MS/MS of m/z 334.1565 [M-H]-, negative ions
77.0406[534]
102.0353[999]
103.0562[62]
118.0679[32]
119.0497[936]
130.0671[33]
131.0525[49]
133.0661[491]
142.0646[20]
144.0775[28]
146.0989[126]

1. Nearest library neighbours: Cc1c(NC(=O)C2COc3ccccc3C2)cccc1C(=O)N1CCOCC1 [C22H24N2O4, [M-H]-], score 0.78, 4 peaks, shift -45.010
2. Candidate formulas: C13H21N9S (-0.9 ppm), C20H21N3O2 (+1.2 ppm), C13H26FN5S2 (+7.2 ppm), C8H18F5N9 (+9.7 ppm); 37 CHNOPSFCl formulas within 10 ppm
3. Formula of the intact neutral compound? C20H21N3O2
4. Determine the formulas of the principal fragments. 146.0989 C10H12N-, 133.0661 C9H9O-, 119.0497 C8H7O-, 102.0353 C7H4N-, 77.0406 C6H5-
5. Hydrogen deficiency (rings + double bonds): 12
6. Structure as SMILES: CC1(c2ccccc2)CN(C(=O)NCc2cccc(C#N)c2)CCO1
7. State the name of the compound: N-[(3-cyanophenyl)methyl]-2-methyl-2-phenylmorpholine-4-carboxamide
8. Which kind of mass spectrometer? Bruker timsTOF Pro 2
9. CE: 60 eV
10. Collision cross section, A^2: 185.7
